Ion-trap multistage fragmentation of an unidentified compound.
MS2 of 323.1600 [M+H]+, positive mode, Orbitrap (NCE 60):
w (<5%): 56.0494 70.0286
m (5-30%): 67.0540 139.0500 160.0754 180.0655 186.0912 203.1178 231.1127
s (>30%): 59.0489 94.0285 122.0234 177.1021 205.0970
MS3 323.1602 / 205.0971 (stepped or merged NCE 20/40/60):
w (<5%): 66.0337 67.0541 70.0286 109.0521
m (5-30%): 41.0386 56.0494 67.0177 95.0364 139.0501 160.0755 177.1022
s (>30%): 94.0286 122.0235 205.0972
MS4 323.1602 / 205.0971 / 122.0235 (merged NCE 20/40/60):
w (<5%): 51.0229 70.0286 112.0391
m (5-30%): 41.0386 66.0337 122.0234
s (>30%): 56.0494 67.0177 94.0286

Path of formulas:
C16H23N2O5+, minus C5H10O3 gives C11H13N2O2+, minus C5H9N gives C6H4NO2+
Molecular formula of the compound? C16H22N2O5. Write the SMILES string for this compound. COCCOc1cc(C(=O)NC2(C(=O)OC)CCCC2)ccn1.
